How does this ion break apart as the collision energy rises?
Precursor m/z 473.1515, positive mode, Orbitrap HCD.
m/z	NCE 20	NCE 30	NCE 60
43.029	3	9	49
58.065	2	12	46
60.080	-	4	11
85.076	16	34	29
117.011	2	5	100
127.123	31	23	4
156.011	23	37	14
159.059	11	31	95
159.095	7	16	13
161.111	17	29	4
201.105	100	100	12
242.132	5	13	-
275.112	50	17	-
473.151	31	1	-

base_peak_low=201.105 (C9H17N2OS+); base_peak_high=117.011 (C3H5N2OS+)
1. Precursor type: [M+H]+
2. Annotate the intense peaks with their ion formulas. 242.132 C11H20N3OS+, 201.105 C9H17N2OS+, 161.111 C7H17N2S+, 159.095 C7H15N2S+, 159.059 C6H11N2OS+, 156.011 C6H6NO2S+, 127.123 C7H15N2+, 117.011 C3H5N2OS+
3. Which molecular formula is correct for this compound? C19H28N4O6S2
4. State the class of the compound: Organoheterocyclic compounds > Lactams > Beta lactams
5. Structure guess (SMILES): CC(=O)OCC1=C(C(=O)O)N2C(=O)C(NC(=O)CSC(=NC(C)C)NC(C)C)C2SC1
6. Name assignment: Cefathiamidine
